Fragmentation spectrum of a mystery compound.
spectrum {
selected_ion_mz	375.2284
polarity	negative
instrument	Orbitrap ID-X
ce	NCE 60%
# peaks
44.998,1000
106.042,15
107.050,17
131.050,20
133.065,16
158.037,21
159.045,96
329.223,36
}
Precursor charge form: [M+HCOO]-
Monoisotopic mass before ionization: 330.2307
Parent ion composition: C21H31N2O4-
Top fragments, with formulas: 329.223 C20H29N2O2-; 159.045 C10H7O2-
Assign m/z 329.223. C20H29N2O2-
What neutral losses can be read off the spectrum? CH2O2 (formic acid from the adduct) to 329.223
Write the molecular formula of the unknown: C20H30N2O2
rdbe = 7
Substructure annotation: amide; phenol; tertiary amine; benzene ring; piperidine
Enter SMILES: CCN(CC)CC1CCN(C(=O)C2CC2c2cccc(O)c2)CC1
